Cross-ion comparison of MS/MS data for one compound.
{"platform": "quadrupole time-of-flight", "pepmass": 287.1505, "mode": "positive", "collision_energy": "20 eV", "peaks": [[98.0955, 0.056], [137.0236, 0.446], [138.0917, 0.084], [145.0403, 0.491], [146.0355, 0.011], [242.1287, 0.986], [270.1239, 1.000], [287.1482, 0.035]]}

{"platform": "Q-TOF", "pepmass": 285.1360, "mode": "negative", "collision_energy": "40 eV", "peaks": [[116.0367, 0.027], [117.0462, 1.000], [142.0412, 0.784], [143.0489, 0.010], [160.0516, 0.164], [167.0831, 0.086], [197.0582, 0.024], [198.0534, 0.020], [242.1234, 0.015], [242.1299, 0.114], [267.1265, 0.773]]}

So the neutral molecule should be 286.1432 from 287.1505 as [M+H]+, 286.1433 from 285.1360 as [M-H]-.
{"formula": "C15H18N4O2", "fragments": "from the [M+H]+ precursor, 270.1239 C15H16N3O2+, 242.1287 C14H16N3O+, 145.0403 C8H5N2O+, 138.0917 C8H12NO+, 98.0955 C6H12N+", "smiles": "CC1CCN(C(=O)c2cc3cccnc3[nH]2)C(C(N)=O)C1"}
